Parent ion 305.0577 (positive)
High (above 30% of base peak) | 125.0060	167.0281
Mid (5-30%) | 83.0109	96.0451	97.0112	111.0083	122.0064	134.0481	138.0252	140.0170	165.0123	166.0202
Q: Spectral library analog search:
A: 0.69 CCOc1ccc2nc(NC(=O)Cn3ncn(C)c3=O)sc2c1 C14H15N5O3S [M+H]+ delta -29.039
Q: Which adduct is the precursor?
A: [M+H]+
Q: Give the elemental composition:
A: C12H11F3N2O2S
Q: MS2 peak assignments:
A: 122.0064 C6H4NS+, 83.0109 C2H2F3+
Q: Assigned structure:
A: CCOc1ccc2nc(NC(=O)CC(F)(F)F)sc2c1
Q: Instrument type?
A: Bruker timsTOF Pro 2
Q: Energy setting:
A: 60 eV
